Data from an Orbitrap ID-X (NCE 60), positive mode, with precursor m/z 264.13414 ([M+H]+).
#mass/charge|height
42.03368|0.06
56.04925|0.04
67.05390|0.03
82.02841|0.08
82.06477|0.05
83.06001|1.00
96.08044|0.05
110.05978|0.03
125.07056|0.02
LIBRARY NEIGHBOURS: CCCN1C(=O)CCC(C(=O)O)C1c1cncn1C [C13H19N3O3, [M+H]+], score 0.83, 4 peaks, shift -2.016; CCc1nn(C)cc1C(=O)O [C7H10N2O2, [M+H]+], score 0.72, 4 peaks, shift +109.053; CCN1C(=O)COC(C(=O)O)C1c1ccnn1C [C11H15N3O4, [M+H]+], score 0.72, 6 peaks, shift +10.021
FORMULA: C13H17N3O3
FRAGMENTS: 96.08044 C6H10N+; 83.06001 C4H7N2+; 82.06477 C5H8N+; 82.02841 C4H4NO+; 42.03368 C2H4N+
GROUPS: carboxylic acid; lactam; imidazole
SMILES: O=C(O)C1CCC(=O)N(C2CC2)C1c1cncn1C
NAME: rac-(2R,3R)-1-cyclopropyl-2-(1-methyl-1H-imidazol-5-yl)-6-oxopiperidine-3-carboxylic acid
